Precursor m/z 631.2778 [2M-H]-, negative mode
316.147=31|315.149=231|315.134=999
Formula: C17H20N2O4
Fragments: 315.134 C17H19N2O4-
Instrument: Bruker timsTOF Pro 2
Collision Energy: 20 eV
Ccs: 245.8
